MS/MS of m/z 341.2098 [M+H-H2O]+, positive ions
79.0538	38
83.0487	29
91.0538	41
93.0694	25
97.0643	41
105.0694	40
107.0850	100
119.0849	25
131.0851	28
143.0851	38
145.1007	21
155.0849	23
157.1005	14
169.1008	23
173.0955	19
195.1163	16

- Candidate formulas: C15H27FN6O3 (+0.6 ppm), C13H29F3N6S (+1.2 ppm), C22H30O4 (-3.7 ppm); 17 CHNOPSFCl formulas within 5 ppm
- Which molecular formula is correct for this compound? C22H30O4
- Give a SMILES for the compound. CC12CCC(=O)C=C1C=CC1C2CCC2(C)C1CCC2(O)CCC(=O)O
- Proposed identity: Canrenoic acid
- Instrument: Orbitrap ID-X
- Collision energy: 60% (normalized)
